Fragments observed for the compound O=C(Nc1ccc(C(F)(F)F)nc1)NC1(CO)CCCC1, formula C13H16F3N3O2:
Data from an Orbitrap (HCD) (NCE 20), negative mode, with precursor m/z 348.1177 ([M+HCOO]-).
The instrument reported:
               Mass  Relative intensity                 ion
            161.033                 100           C6H4F3N2-
            302.112                  58       C13H15F3N3O2-
            140.071                  10           C7H10NO2-
